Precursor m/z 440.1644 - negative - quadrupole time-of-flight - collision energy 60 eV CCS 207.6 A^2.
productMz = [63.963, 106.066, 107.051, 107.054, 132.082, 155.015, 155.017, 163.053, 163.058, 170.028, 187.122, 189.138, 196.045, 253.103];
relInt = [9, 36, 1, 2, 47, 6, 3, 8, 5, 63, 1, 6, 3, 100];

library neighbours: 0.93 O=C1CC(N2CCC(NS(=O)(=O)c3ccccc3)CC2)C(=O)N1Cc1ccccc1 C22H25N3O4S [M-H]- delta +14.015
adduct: [M-H]-
formula: C23H27N3O4S
fragments: 170.028 C7H8NO2S-; 132.082 C9H10N-; 106.066 C7H8N-
groups: imide, tertiary amine, sulfonamide, benzene ring, piperidine
smiles: Cc1cccc(S(=O)(=O)NC2CCN(C3CC(=O)N(Cc4ccccc4)C3=O)CC2)c1
